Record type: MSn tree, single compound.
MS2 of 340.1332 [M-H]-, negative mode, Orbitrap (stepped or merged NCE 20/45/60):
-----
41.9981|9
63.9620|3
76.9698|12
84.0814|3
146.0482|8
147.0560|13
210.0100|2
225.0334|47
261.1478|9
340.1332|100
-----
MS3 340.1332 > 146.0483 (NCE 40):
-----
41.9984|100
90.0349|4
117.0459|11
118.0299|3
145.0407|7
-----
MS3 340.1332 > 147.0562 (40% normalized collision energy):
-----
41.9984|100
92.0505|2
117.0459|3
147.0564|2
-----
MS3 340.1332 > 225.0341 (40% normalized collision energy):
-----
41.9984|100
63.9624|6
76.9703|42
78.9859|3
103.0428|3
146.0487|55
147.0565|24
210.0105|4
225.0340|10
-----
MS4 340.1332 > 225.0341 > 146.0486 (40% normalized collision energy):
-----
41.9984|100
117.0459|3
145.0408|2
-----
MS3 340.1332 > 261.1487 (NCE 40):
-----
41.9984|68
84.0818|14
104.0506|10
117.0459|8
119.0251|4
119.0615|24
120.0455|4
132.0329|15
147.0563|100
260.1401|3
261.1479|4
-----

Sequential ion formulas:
C15H22N3O4S- -(C7H16NO3S)-> C8H6N2O-
C15H22N3O4S- -(C7H15NO3S)-> C8H7N2O-
C15H22N3O4S- -(C6H13NO)-> C9H9N2O3S- -(CH3O2S)-> C8H6N2O-
C15H22N3O4S- -(CH3O2S)-> C14H19N3O2-
Q: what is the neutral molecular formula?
C15H23N3O4S
What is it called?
N-[(3-methanesulfonamidophenyl)methyl]-2-methyl-1,4-oxazepane-4-carboxamide
Annotated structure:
CC1CN(C(=O)NCc2cccc(NS(C)(=O)=O)c2)CCCO1
